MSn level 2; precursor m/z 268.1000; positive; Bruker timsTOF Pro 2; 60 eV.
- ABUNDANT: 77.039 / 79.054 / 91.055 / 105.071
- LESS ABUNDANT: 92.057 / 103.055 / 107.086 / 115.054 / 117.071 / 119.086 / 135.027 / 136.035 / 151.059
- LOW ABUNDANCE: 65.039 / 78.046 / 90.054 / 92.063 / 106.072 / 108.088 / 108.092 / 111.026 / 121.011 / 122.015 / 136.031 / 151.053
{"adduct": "[M+H]+", "formula": "C13H17NO3S", "smiles": "Cc1ccc(SCC(=O)NC(C)C(=O)O)c(C)c1"}
